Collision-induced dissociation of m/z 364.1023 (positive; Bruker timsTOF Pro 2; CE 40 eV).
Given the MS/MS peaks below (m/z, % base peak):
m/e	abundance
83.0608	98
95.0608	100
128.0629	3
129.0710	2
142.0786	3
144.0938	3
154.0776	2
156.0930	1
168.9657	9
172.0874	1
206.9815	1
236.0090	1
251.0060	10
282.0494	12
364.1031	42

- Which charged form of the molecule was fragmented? [M+H]+
- Calc. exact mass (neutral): 363.0946
- Composition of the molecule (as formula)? C17H22BrN3O
- Which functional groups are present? secondary amine; benzene ring; imidazole; aryl bromide
- 2D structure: C1CC(CNCc2cncn2C)(c2cccc(Br)c2)CCO1
